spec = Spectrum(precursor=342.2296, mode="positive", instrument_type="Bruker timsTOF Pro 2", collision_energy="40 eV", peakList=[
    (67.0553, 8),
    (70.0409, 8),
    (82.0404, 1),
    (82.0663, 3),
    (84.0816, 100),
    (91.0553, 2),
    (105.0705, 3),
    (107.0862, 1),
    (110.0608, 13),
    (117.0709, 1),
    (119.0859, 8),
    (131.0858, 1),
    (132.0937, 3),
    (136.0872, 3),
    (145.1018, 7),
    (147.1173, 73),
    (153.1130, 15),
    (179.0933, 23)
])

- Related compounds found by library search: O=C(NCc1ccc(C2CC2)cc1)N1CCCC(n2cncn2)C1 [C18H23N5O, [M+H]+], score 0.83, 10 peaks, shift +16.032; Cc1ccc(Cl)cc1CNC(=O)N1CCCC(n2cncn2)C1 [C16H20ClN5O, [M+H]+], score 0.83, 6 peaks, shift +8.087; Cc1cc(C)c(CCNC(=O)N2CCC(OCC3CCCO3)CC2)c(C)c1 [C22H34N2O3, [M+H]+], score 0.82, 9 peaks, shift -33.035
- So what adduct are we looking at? [M+H]+
- Candidate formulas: C19H27N5O (+2.2 ppm), C15H32FNO6 (+2.8 ppm), C16H33F2NO2S (+6.8 ppm); 17 CHNOPSFCl formulas within 10 ppm
- What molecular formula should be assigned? C19H27N5O
- Annotate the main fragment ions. 179.0933 C8H11N4O+; 147.1173 C11H15+; 84.0816 C5H10N+
- Single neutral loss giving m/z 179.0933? C11H17N
- Motif-indicating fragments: 84.0816 = tetrahydropyridinium (piperidine type)
- Structural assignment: Cc1cc(C)c(CCNC(=O)N2CCC(n3cncn3)CC2)c(C)c1
